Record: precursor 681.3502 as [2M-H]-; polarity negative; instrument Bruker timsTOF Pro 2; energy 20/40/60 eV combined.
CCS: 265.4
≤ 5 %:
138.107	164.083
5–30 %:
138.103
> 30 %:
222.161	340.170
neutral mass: 341.1773
formula: C16H27N3O3S
rdbe: 5
groups: amide, sulfone, pyrazole
smiles: CC(C)CC(=O)Nc1cc(C(C)(C)C)nn1C1CCS(=O)(=O)C1
